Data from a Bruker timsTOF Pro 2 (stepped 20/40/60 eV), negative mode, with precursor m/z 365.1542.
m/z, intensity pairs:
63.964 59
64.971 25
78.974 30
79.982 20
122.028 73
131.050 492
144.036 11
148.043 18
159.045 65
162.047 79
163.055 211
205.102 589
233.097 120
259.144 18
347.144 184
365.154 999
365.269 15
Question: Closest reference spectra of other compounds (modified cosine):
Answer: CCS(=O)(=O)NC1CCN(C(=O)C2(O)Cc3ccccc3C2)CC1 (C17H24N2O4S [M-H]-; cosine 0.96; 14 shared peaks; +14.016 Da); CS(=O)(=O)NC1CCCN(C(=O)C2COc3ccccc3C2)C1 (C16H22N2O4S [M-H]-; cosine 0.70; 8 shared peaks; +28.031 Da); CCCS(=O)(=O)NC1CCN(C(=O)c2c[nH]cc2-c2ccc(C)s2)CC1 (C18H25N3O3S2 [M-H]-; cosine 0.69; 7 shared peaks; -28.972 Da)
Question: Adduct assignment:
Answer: [M-H]-
Question: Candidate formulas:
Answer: C18H26N2O4S (+0.4 ppm), C16H28F2N2OS2 (+1.0 ppm), C15H24F6O3 (-4.1 ppm), C19H27O5P (+5.1 ppm), C9H25F2N6O5P (+6.2 ppm); 74 CHNOPSFCl formulas within 10 ppm
Question: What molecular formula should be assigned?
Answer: C18H26N2O4S
Question: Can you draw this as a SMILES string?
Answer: CCCS(=O)(=O)NC1CCN(C(=O)C2(O)Cc3ccccc3C2)CC1
